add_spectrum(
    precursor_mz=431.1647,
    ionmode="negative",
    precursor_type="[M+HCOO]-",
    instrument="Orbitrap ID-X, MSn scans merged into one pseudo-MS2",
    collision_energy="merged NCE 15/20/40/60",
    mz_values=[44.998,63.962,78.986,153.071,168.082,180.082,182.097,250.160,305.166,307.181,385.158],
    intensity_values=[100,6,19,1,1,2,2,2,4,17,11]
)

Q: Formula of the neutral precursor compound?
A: C21H26N2O3S
Q: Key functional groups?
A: amide; aniline nitrogen; sulfonamide; benzene ring
Q: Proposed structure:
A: C1CCC(NC(=O)CN(c2ccc3c4c(cccc24)CC3)S(C)(=O)=O)CC1
Q: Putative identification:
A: N-cyclohexyl-2-[1,2-dihydro-5-acenaphthylenyl(methylsulfonyl)amino]acetamide
